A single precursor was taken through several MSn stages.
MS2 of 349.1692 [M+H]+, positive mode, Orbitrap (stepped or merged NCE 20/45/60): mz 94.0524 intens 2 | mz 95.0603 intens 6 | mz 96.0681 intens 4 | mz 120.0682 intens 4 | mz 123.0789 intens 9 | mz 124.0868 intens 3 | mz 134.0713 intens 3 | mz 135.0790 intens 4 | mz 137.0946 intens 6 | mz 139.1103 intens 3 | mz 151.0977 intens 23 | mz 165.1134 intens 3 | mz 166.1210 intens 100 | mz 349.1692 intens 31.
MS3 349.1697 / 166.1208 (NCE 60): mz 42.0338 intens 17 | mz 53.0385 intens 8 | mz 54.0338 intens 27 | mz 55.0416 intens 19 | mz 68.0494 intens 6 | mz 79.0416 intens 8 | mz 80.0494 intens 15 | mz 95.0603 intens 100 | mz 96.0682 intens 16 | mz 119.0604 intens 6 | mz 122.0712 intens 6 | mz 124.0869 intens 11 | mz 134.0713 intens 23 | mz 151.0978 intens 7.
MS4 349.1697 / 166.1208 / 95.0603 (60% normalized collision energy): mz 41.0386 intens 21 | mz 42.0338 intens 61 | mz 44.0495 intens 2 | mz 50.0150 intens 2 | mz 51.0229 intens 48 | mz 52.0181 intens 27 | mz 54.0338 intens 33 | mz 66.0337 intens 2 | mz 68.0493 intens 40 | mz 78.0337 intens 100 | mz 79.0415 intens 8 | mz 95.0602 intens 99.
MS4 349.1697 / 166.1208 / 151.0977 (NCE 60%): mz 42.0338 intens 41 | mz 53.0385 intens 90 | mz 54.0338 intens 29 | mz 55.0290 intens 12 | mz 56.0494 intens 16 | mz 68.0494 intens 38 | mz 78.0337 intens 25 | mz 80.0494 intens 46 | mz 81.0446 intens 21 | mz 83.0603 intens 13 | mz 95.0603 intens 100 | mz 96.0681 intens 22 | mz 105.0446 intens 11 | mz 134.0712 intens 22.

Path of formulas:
C17H25N4O2S+, minus C9H11O2S gives C8H14N4+, minus CH3 gives C7H11N4+
Question: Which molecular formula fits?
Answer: C17H24N4O2S
Question: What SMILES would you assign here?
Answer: Cc1cc(C)c(S(=O)(=O)Nc2c(C)nc(N(C)C)nc2C)cc1C
